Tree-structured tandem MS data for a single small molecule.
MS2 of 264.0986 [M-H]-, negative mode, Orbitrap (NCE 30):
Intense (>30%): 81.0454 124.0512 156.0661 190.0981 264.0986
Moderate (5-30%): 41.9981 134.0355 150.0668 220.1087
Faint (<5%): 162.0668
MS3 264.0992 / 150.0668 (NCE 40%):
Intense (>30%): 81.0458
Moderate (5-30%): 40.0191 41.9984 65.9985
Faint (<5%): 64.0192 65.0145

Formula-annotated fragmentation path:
C12H14N3O4-, minus C5H6O3 gives C7H8N3O-
Predicted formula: C12H15N3O4
SMILES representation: Cc1[nH]ncc1C(=O)N1CC2COCC2(C(=O)O)C1
